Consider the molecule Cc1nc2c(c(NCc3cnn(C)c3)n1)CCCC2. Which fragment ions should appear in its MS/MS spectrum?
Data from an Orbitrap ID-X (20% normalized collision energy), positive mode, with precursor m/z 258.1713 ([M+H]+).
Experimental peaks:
[258.171|999 C14H20N5+, 95.060|209 C5H7N2+, 164.118|76 C9H14N3+, 176.118|29 C10H14N3+]
